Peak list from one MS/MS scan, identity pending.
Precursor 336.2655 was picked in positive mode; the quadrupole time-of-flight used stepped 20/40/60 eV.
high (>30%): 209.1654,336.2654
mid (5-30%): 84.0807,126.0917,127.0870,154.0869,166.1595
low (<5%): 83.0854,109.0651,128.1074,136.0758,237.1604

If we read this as [M+H]+, the neutral should be 336.2655 - 1.0073 = 335.2582 Da.
The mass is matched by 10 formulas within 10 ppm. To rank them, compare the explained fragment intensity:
C19H33N3O2 +2.8 ppm, 100%
C12H30FN9O +7.4 ppm, 54%
C12H33N9S +0.8 ppm, 35%
C14H31F2N7 -8.0 ppm, 35%
C24H33N -9.2 ppm, 35%
With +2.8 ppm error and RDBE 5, C19H33N3O2 fits the fragments better than the alternatives.
What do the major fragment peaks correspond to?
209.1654 C12H21N2O+, loss of C7H13NO
166.1595 C11H20N+, loss of C8H14N2O2
154.0869 C8H12NO2+, loss of C11H22N2
127.0870 C6H11N2O+, loss of C13H23NO
84.0807 C5H10N+, loss of C14H24N2O2; tetrahydropyridinium (piperidine type)
Annotated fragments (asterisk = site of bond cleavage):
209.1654 *C(=O)NC1CCN(C2CCCCC2)CC1
166.1595 *C1CCN(C2CCCCC2)CC1
154.0869 *C(=O)N1CCC2CCC(O)C21
127.0870 *C(=O)NC1CCN(*)CC1
It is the C19H33N3O2 compound drawn as O=C(NC1CCN(C2CCCCC2)CC1)N1CCC2CCC(O)C21.
